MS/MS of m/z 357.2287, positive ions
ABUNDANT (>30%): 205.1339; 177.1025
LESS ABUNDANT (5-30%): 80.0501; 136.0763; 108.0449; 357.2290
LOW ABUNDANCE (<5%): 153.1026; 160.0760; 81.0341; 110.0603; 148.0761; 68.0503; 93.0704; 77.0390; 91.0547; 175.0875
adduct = [M+H]+
formula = C20H28N4O2
precursor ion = C20H29N4O2+
rdbe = 9
groups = tertiary amine; pyridine; pyrrolidine
smiles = CCOc1cccc(CN2CCC(Oc3ccnc(CN(C)C)c3)C2)n1
instrument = Bruker timsTOF Pro 2
collision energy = stepped 20/40/60 eV
ccs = 181.3
